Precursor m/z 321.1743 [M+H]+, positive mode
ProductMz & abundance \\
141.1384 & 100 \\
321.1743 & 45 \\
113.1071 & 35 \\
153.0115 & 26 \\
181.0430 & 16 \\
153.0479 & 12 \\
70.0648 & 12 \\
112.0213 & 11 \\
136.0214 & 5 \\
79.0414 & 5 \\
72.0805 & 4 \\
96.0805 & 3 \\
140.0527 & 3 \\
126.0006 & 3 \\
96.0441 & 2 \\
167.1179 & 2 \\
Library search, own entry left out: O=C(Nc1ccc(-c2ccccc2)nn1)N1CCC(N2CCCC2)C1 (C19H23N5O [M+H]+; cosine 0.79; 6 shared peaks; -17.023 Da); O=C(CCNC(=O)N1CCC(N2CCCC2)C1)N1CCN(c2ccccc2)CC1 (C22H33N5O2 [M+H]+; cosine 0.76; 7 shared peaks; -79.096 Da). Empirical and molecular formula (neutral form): C16H24N4OS. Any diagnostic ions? 70.0648 = pyrrolinium (proline/pyrrolidine immonium). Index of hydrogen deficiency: 7. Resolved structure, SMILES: Cc1nsc(NC2CC2)c1C(=O)N1CCC(N2CCCC2)C1. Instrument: Orbitrap ID-X. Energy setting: NCE 15/20/30/60 merged.
